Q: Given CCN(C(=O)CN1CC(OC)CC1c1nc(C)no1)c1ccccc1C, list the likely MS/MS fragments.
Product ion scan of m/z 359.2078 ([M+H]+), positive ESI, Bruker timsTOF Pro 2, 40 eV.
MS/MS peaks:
80.050 100 C5H6N+
112.076 3 C6H10NO+
134.097 4 C9H12N+
148.113 15 C10H14N+
176.107 5 C11H14NO+
196.109 3 C9H14N3O2+
243.150 36 C15H19N2O+
275.176 13 C16H23N2O2+
